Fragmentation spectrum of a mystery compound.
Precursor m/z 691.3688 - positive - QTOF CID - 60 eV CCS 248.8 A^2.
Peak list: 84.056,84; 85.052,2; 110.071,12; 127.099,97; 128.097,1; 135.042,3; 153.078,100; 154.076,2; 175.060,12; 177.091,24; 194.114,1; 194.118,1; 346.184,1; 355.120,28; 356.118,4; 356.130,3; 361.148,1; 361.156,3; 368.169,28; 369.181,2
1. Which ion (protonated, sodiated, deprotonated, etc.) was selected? [2M+H]+
2. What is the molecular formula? C17H23N5O3
3. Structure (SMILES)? C(C)(C)(CNC(=O)NC(C)c1nncn1C)c1ccc2c(c1)OCO2
